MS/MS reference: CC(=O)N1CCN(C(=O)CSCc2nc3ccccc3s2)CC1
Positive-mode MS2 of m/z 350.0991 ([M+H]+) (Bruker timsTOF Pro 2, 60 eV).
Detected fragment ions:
87.092	10	C4H11N2+
104.050	5
109.011	13
136.022	100	C7H6NS+
148.022	49	C8H6NS+
150.037	14	C8H8NS+
159.059	5	C6H11N2OS+
179.994	71	C8H6NS2+
